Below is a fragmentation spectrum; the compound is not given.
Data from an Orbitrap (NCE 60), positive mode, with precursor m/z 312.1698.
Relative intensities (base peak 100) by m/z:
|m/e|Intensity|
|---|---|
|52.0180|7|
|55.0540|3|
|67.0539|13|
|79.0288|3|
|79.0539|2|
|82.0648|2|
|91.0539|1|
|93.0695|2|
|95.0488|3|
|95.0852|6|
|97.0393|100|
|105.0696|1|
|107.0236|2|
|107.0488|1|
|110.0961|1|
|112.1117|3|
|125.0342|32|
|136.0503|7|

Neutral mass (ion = [M+H]+): 312.1698 - 1.0073 = 311.1625 Da.
Tolerance 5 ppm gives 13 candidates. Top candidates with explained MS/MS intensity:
C13H21F4N3O +1.4 ppm, 75%
C11H18FN9O +2.2 ppm, 83%
C18H21N3O2 -2.7 ppm, 100%
On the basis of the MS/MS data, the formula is C18H21N3O2 (-2.7 ppm; 10 rings and double bonds).
My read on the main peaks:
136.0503 C6H6N3O+, loss of C12H16O
95.0852 C7H11+, loss of C11H11N3O2
67.0539 C5H7+, loss of C13H15N3O2
55.0540 C4H7+, loss of C14H15N3O2
52.0180 C3H2N+, loss of C15H20N2O2
The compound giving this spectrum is 2-[4-(2-PHENOXYETHYL)PIPERIDINE-1-CARBONYL]PYRAZINE, C18H21N3O2, SMILES O=C(c1cnccn1)N1CCC(CCOc2ccccc2)CC1.
